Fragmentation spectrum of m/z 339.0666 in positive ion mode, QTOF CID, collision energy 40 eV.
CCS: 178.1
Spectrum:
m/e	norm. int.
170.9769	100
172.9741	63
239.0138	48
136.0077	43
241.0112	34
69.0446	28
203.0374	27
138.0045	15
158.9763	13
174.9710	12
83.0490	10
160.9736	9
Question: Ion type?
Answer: [M+H]+
Question: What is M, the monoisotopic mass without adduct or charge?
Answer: 338.0589
Question: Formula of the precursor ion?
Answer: C16H17Cl2N2O2+
Question: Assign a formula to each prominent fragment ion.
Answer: 239.0138 C11H9Cl2N2+, 203.0374 C11H8ClN2+, 170.9769 C8H5Cl2+, 136.0077 C8H5Cl+, 69.0446 C3H5N2+
Question: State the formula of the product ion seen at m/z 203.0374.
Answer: C11H8ClN2+
Question: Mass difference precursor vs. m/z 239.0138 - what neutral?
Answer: C5H8O2
Question: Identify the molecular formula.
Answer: C16H16Cl2N2O2
Question: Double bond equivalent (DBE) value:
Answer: 9
Question: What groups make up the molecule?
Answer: ester, benzene ring, imidazole, aryl chloride
Question: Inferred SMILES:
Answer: C=CCCC(=O)OC(Cn1ccnc1)c1ccc(Cl)cc1Cl
